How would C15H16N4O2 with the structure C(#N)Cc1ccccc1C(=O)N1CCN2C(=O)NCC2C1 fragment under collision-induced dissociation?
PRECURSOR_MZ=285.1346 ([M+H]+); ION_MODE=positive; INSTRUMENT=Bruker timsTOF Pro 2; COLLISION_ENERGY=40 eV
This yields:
peak_mz, I, Annotation
144.0450, 100, C9H6NO+
116.0504, 62, C8H6N+
89.0395, 9, C7H5+
Ion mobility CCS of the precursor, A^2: 156.8
